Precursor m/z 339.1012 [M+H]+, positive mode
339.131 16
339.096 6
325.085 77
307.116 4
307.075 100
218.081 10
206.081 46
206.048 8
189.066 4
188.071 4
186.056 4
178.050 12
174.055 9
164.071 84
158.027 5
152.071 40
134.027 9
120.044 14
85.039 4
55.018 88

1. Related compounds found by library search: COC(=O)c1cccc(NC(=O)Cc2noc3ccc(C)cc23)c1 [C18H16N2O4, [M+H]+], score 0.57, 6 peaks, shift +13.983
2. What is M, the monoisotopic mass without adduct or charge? 338.0936
3. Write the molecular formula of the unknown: C15H18N2O5S
4. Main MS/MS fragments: 325.085 C14H17N2O5S+, 307.075 C14H15N2O4S+, 206.081 C11H12NO3+, 164.071 C9H10NO2+, 55.018 C3H3O+
5. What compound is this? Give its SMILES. COC(=O)c1ccc(NC(=O)C2CN(S(=O)(=O)C3CC3)C2)cc1
6. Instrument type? Orbitrap ID-X
7. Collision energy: 20% (normalized)
